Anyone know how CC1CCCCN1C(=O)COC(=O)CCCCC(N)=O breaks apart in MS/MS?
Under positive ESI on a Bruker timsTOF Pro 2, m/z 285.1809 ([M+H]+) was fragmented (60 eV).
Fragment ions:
mass/charge: 82.066; 83.050; 98.097; 100.076; 100.112; 111.045; 112.112; 158.119
intensity: 32; 52; 24; 91; 15; 100; 7; 16
